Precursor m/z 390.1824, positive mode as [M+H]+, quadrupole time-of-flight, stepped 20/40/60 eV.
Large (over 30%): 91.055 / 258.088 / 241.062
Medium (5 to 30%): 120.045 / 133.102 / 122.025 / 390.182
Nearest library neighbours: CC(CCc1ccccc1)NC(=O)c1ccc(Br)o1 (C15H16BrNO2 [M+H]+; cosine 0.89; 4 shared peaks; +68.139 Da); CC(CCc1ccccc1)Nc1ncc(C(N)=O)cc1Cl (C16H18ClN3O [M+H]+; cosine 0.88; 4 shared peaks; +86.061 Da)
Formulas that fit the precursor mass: C13H32N3O6PS (+0.5 ppm), C10H22F3N9O4 (+1.1 ppm), C23H23N3O3 (+3.0 ppm), C17H34Cl2FNOS (+7.5 ppm), C14H31NO9S (+8.1 ppm); 92 CHNOPSFCl formulas within 10 ppm
Candidate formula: C23H23N3O3
Any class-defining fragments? 91.055 = benzyl/tropylium
What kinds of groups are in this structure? amide, benzene ring, pyridine
Which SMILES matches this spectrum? c1ccccc1C(CCC)NC(=O)c1ccc(NC(=O)c2ccc(=O)[nH]c2)cc1
